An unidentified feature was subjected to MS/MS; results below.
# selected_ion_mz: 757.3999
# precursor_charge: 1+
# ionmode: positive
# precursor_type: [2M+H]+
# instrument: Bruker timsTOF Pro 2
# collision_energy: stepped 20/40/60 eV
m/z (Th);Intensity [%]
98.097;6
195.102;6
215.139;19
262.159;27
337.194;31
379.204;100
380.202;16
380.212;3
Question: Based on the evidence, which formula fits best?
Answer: C20H27FN2O4
Question: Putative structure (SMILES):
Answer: CC(=O)N(CC(=O)O)C1CCCN(C(=O)CC(C)c2ccccc2F)CC1
